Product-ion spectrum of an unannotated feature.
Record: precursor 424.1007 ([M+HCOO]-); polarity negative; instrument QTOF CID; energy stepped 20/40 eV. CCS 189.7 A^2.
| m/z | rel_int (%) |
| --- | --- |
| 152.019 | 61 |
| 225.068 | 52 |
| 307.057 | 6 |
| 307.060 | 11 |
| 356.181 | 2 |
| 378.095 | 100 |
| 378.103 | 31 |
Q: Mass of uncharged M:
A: 379.1024
Q: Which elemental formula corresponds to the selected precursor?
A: C18H22N3O5S2-
Q: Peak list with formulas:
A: 378.095 C17H20N3O3S2-, 307.057 C14H15N2O2S2-, 152.019 C7H6NOS-
Q: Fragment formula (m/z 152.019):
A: C7H6NOS-
Q: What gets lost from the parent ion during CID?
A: CH2O2 (formic acid from the adduct) to 378.095
Q: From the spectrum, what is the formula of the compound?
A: C17H21N3O3S2
Q: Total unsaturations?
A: 9
Q: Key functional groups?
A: amide, sulfonamide, pyridine, thiophene
Q: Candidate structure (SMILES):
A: CC(=O)NCc1ccc(S(=O)(=O)N(C2CC2)C(C)c2ccccn2)s1
